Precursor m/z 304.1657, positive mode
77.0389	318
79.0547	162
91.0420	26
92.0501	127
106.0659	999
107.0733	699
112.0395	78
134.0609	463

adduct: [M+H]+
neutral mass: 303.1583
formula: C16H21N3O3
fragments: 134.0609 C8H8NO+, 112.0395 C5H6NO2+, 107.0733 C7H9N+, 106.0659 C7H8N+, 92.0501 C6H6N+, 77.0389 C6H5+
smiles: CCCN(C(=O)Cc1ccc(C)nc1)C1CC(=O)N(C)C1=O
instrument: Bruker timsTOF Pro 2
collision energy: 60 eV
ccs: 175.5
